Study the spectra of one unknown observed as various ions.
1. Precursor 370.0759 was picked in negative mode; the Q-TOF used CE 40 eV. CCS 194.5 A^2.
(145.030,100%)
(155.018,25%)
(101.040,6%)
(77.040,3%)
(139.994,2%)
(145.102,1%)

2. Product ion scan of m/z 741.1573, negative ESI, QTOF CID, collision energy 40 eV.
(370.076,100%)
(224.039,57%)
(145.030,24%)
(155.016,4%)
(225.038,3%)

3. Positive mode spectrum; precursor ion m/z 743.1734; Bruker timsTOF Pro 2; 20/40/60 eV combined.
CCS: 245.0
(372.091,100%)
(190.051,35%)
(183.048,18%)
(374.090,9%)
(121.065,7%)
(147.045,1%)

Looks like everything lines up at 371.0832 from 370.0759 as [M-H]-; 371.0823 from 741.1573 as [2M-H]-; 371.0831 from 743.1734 as [2M+H]+ neutral.
formula: C19H17NO5S
fragments: from the [2M+H]+ precursor, 372.091 C19H18NO5S+, 190.051 C10H8NO3+, 183.048 C9H11O2S+
smiles: CC(NC(=O)c1cc(=O)c2ccccc2o1)c1ccc(S(C)(=O)=O)cc1
